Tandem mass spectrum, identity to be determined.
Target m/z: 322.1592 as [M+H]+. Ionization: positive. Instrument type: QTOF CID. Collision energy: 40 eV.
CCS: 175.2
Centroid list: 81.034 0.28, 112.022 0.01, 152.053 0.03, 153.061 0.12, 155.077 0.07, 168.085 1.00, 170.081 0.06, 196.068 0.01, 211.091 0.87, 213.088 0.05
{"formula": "C16H23N3O2S", "smiles": "CN(Cc1ccco1)C(=O)NCCc1nc(C(C)(C)C)cs1"}
